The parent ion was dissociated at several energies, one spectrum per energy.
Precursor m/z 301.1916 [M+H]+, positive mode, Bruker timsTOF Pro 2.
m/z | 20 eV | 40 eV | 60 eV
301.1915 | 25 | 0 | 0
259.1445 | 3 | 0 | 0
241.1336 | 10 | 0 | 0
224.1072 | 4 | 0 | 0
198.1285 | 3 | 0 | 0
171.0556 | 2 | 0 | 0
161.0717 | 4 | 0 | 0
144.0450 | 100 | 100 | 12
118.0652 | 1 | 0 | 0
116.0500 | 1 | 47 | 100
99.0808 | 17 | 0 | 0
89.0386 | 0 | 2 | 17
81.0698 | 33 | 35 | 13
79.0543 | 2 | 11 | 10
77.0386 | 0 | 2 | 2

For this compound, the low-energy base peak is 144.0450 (C9H6NO+) and the high-energy base peak is 116.0500 (C8H6N+).
{"formula": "C18H24N2O2", "smiles": "CC(C)OC1CC(NC(=O)c2cccc3cc[nH]c23)C1(C)C"}
